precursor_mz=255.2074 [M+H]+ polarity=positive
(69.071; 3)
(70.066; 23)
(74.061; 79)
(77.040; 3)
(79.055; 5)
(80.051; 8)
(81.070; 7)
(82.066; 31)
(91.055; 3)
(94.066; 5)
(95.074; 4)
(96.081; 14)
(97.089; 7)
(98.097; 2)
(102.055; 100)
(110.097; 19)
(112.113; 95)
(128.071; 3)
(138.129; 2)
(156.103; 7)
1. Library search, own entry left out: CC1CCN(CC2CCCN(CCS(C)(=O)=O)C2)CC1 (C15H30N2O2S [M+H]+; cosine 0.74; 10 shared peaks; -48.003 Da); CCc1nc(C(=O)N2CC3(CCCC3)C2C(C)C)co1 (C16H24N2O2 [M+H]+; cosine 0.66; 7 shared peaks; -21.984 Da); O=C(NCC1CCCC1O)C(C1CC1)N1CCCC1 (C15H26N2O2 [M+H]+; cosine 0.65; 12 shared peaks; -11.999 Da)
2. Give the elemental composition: C14H26N2O2
3. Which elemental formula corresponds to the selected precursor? C14H27N2O2+
4. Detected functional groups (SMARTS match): carboxylic acid, tertiary amine, piperidine
5. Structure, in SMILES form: CC1CCN(CC2CCCN(CC(=O)O)C2)CC1
6. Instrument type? Bruker timsTOF Pro 2
7. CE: 60 eV
8. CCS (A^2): 156.8
